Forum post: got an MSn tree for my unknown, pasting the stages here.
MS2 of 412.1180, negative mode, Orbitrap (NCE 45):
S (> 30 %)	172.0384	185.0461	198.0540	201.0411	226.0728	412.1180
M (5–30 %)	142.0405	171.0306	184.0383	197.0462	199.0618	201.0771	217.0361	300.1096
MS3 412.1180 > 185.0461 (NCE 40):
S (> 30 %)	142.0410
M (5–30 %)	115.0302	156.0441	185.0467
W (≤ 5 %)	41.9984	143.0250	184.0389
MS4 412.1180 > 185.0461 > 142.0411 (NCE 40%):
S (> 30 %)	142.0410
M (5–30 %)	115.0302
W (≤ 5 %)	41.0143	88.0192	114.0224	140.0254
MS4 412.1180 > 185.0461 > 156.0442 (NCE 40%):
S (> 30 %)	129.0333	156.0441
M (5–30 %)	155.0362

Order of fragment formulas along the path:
C20H19ClN5O3- -(C11H14ClNO2)-> C9H5N4O- -(CHNO)-> C8H4N3-
C20H19ClN5O3- -(C11H14ClNO2)-> C9H5N4O- -(CHO)-> C8H4N4-
Adduct	[M-H]-
Formula	C20H20ClN5O3
Smiles	Clc1ccccc1C(C)N1CCN(c2cc3nc[nH]c(=O)c3cc2[N+](=O)[O-])CC1
